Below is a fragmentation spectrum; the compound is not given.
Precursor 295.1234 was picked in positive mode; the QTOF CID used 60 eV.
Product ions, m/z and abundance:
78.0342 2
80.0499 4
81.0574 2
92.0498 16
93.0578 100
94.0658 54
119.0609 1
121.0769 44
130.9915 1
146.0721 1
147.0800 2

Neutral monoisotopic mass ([M+H]+): 295.1234 - 1.0073 = 294.1161 Da
Elemental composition C13H18N4O2S (+3.7 ppm, RDBE 7), picked from 34 formulas within 10 ppm.
Explaining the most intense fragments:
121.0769 C7H9N2+, loss of C6H10N2O2S
94.0658 C6H8N+, loss of C7H11N3O2S
93.0578 C6H7N+, loss of C7H12N3O2S
92.0498 C6H6N+, loss of C7H13N3O2S
80.0499 C5H6N+, loss of C8H13N3O2S
Structural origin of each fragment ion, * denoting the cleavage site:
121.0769 *N(C)c1cccc(C)n1
94.0658 *c1cccc(C)n1
93.0578 *c1cccc(C)n1
92.0498 *c1cccc(C)n1
Annotation: Cc1cccc(N(C)S(=O)(=O)c2cn(C(C)C)cn2)n1, C13H18N4O2S
